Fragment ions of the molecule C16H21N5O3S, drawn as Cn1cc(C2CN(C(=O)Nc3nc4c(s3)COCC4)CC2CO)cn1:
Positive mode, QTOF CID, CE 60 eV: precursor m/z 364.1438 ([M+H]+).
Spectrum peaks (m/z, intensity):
77.0382	12
79.0544	16
80.0497	14	C5H6N+
83.0608	17	C4H7N2+
94.0652	24	C6H8N+
95.0611	100	C5H7N2+
106.0665	20	C7H8N+
121.0763	36	C7H9N2+
132.0683	22	C8H8N2+
133.0765	32	C8H9N2+
135.0938	26
145.0774	26	C9H9N2+
147.0916	12	C9H11N2+
153.0121	99	C6H5N2OS+
183.0234	25
Ion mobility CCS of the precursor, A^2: 194.8
